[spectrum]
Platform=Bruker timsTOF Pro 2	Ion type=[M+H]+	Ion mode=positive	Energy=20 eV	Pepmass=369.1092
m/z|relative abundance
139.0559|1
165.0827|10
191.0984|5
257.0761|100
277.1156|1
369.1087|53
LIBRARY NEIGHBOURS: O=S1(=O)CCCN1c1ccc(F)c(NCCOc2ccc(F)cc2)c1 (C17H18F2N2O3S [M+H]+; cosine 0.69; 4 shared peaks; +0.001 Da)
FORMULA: C17H18F2N2O3S
FRAGMENTS: 191.0984 C11H12FN2+; 165.0827 C9H10FN2+
GROUPS: aniline nitrogen; sulfonamide; benzene ring; aryl fluoride
SMILES: O=S1(=O)CCCN1c1ccc(F)c(NCCOc2ccccc2F)c1
NAME: 2-(4-fluoro-3-{[2-(2-fluorophenoxy)ethyl]amino}phenyl)-1lambda6,2-thiazolidine-1,1-dione
